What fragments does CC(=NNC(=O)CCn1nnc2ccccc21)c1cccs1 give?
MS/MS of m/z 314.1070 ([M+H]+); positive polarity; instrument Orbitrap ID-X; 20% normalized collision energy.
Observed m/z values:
124.021;11[C6H6NS+] 167.027;6[C7H7N2OS+] 174.066;2[C9H8N3O+] 195.059;100[C9H11N2OS+] 314.107;3[C15H16N5OS+]
